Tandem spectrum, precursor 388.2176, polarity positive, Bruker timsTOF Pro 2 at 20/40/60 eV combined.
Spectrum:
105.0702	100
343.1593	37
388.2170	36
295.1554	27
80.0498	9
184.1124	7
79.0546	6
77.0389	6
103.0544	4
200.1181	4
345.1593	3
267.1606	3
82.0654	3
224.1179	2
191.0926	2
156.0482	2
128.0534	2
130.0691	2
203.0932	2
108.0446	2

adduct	[M+H]+
formula	C20H29N5OS
smiles	CSC1CN(CC(=O)N=c2cc[nH]n2Cc2cccc(C)c2)CC1N(C)C
